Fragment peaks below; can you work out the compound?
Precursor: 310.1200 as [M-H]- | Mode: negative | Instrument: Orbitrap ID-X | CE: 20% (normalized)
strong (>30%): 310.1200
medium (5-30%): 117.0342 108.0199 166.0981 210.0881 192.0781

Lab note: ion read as [M-H]-, so M = 310.1200 + 1.0073 = 311.1273 Da.
Neutral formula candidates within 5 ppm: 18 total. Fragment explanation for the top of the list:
C17H17N3O3 +0.9 ppm, 100%
C10H17N9OS -1.3 ppm, 100%
C14H18FN3O4 -2.8 ppm, 100%
C12H18ClN7O +3.7 ppm, 100%
Result: C17H17N3O3 (+0.9 ppm, RDBE 11). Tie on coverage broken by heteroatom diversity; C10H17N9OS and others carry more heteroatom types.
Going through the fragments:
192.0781 C9H10N3O2-, loss of C8H6O
166.0981 C8H12N3O-, loss of C9H4O2
117.0342 C8H5O-, loss of C9H11N3O2
108.0199 C4H2N3O-, loss of C13H14O2
Possible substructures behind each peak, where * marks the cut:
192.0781 *C(=O)Nc1cnn(C2CCOCC2)c1
166.0981 *Nc1cnn(C2CCOCC2)c1
117.0342 *c1cc2ccccc2o1
108.0199 *C(=O)Nc1cnn(*)c1
We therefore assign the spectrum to O=C(Nc1cnn(C2CCOCC2)c1)c1cc2ccccc2o1, a compound of formula C17H17N3O3.
